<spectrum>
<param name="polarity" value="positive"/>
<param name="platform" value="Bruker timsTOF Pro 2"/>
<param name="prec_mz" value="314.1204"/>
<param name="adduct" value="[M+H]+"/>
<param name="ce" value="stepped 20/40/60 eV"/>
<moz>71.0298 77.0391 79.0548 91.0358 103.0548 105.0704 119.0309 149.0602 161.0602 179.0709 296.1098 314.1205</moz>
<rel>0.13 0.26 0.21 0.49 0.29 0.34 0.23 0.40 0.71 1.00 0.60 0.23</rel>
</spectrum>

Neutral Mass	313.1126
Formula	C15H17F2NO4
Fragments	296.1098 C15H16F2NO3+; 161.0602 C10H9O2+; 91.0358 C4H5F2+
Neutral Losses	H2O (water) to 296.1098
Rdbe	7
Groups	carboxylic acid, amide, methoxy, benzene ring
Smiles	COc1cc(C(=O)O)ccc1CCNC(=O)C1(C)CC1(F)F
